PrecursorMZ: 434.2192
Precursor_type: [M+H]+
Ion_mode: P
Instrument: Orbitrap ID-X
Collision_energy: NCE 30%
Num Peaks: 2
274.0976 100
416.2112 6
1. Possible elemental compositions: C24H27N5O3 (+1.2 ppm), C12H30F2N9O4P (-1.7 ppm), C23H32ClN3O3 (-3.0 ppm), C19H36ClN5S2 (+4.3 ppm); 55 CHNOPSFCl formulas within 5 ppm
2. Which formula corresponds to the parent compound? C24H27N5O3
3. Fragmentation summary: 274.0976 C17H12N3O+
4. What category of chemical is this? Organoheterocyclic compounds > Diazines > Pyrimidines and pyrimidine derivatives
5. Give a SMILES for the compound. O=C(CCCCCCNC(=O)c1cnc(N(c2ccccc2)c2ccccc2)nc1)NO
